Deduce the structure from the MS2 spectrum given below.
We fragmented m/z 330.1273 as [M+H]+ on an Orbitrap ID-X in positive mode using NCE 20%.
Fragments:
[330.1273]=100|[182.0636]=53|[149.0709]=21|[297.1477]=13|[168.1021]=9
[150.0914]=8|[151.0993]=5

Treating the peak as [M+H]+ leaves a neutral of 330.1273 - 1.0073 = 329.1200 Da.
Formula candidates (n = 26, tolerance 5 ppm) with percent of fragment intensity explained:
C8H21FN7O2PS +0.3 ppm, 81%
C17H19N3O2S +0.7 ppm, 100%
C14H20FN3O3S -2.8 ppm, 88%
C15H24NO3PS -4.3 ppm, 69%
C16H24ClNO2S -4.9 ppm, 69%
Going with C17H19N3O2S here - most fragments fit it, +0.7 ppm off, RDBE 10.
Fragment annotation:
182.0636 C9H12NOS+, loss of C8H8N2O
151.0993 C9H13NO+, loss of C8H7N2OS
150.0914 C9H12NO+, loss of C8H8N2OS
149.0709 C8H9N2O+, loss of C9H11NOS
Each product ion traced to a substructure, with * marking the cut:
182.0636 *SCc1ncc(C)c(OC)c1C
151.0993 *Cc1ncc(C)c(OC)c1C
150.0914 *Cc1ncc(C)c(OC)c1C
149.0709 *c1nc2ccc(OC)cc2[nH]1
Compound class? Benzimidazoles
Answer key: Ufiprazole (C17H19N3O2S); SMILES S(Cc1ncc(C)c(OC)c1C)c1nc2ccc(OC)cc2[nH]1
